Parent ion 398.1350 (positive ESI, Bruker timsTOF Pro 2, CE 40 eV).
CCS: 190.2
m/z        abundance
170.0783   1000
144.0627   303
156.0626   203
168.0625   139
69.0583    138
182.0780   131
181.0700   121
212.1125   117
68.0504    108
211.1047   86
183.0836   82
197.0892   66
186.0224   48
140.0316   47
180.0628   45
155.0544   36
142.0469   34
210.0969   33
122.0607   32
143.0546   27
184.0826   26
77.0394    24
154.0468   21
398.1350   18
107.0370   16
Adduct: [M+H]+
Formula: C18H21F2N3O3S
Groups: aniline nitrogen; sulfonamide; benzene ring; pyridine; aryl fluoride
Smiles: CCOc1ccc(S(=O)(=O)N2CCCN(c3ccc(F)c(F)c3)CC2)cn1
